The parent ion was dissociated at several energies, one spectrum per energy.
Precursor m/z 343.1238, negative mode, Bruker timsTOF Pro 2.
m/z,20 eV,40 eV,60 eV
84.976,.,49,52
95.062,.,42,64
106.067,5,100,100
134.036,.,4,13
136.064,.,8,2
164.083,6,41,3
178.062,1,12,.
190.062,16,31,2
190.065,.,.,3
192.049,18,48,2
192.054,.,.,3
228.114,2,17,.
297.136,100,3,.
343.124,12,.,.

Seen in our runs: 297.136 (C16H17N4O2-) tops the low-energy scan, 106.067 (C7H8N-) tops the high-energy scan.
By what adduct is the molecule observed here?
[M-H]-
What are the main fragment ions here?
297.136 C16H17N4O2-; 192.049 C10H10NOS-; 190.062 C9H8N3O2-; 178.062 C8H8N3O2-; 164.083 C8H10N3O-; 134.036 C6H4N3O-; 106.067 C7H8N-; 95.062 C5H7N2-
Elemental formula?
C17H20N4O2S
Proposed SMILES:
Cc1ccc(NC(=O)C2CSCN2C(=O)c2cnn(C)c2C)cc1
